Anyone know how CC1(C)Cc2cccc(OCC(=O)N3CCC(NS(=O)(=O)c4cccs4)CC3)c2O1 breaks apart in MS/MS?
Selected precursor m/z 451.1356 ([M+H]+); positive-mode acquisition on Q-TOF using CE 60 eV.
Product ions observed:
177.091:14 164.084:10 159.081:12 149.060:24 147.081:9 146.957:16 135.045:100 131.086:8 131.050:10 122.037:8 119.086:13 107.049:12 91.054:21 84.081:23 82.065:26 77.039:8
